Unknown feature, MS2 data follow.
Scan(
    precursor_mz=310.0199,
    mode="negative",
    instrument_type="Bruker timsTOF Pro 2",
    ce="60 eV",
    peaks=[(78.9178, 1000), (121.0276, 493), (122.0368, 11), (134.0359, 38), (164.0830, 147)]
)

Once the [M-H]- adduct is accounted for, M = 310.0199 + 1.0073 = 311.0272 Da.
Elemental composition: C12H14BrN3O2, +0.8 ppm, RDBE 7.
Product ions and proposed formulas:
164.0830 C8H10N3O-, loss of C4H3BrO
134.0359 C6H4N3O-, loss of C6H9BrO
78.9178 Br-, loss of C12H13N3O2; bromide
Explained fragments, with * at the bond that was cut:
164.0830 *C(=O)Nc1cc(CCCC)n[nH]1
134.0359 *CCc1cc(NC(*)=O)[nH]n1
Best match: CCCCc1cc(NC(=O)c2ccc(Br)o2)[nH]n1 [C12H14BrN3O2]
